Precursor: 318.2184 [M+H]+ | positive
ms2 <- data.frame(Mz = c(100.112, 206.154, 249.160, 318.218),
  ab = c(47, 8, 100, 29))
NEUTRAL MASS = 317.2103
FORMULA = C18H27N3O2
FRAGMENTS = 249.160 C14H21N2O2+; 206.154 C13H20NO+; 100.112 C6H14N+
SMILES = C=C1CN(C(=O)NCc2ccccc2OCCN(CC)CC)C1
INSTRUMENT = Bruker timsTOF Pro 2
COLLISION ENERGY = 20 eV
CCS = 176.5
